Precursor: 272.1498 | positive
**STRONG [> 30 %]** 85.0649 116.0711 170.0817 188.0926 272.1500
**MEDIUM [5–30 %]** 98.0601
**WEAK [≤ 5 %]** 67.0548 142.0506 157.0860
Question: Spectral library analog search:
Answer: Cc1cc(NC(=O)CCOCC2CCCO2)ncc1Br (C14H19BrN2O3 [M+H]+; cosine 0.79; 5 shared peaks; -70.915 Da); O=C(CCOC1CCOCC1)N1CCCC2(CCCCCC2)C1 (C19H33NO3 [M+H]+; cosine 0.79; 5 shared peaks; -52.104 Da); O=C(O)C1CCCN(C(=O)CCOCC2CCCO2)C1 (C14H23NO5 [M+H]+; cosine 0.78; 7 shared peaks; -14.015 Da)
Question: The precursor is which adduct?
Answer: [M+H]+
Question: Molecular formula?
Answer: C13H21NO5
Question: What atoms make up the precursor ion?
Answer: C13H22NO5+
Question: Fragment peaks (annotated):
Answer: 188.0926 C8H14NO4+; 170.0817 C8H12NO3+; 142.0506 C6H8NO3+; 116.0711 C5H10NO2+; 98.0601 C5H8NO+; 85.0649 C5H9O+
Question: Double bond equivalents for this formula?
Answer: 4
Question: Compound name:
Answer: 1-{3-[(oxolan-2-yl)methoxy]propanoyl}pyrrolidine-3-carboxylic acid
Question: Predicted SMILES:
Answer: O=C(O)C1CCN(C(=O)CCOCC2CCCO2)C1
Question: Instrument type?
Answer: Bruker timsTOF Pro 2
Question: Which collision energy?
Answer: 20 eV
Question: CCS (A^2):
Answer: 159.9
